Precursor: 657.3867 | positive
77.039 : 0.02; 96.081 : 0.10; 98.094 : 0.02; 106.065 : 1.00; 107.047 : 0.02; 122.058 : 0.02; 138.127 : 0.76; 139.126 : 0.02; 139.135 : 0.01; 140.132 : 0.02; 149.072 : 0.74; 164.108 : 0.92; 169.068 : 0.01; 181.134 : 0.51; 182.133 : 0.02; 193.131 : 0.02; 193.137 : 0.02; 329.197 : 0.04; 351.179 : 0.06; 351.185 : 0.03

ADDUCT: [2M+H]+
FORMULA: C18H24N4O2
FRAGMENTS: 164.108 C10H14NO+; 138.127 C9H16N+; 106.065 C7H8N+
SMILES: Cc1cc(C(=O)NCc2ccc(NC(N)=O)cc2)c(C)n1C(C)C
INSTRUMENT: Bruker timsTOF Pro 2
COLLISION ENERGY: 60 eV
CCS: 262.7
